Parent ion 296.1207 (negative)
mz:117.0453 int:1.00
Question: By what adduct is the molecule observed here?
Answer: [M-H]-
Question: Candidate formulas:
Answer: C9H18ClF2N7 (-0.2 ppm), C17H16FN3O (+0.8 ppm), C19H20ClN (-1.5 ppm), C9H20FN5O3S (+3.0 ppm); 12 CHNOPSFCl formulas within 5 ppm
Question: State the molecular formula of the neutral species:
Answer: C17H16FN3O
Question: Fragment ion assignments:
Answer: 117.0453 C7H5N2-
Question: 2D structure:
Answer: CC(Cn1ncc2ccccc21)C(=O)Nc1ccc(F)cc1
Question: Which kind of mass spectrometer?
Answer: Orbitrap ID-X
Question: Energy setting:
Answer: NCE 60%
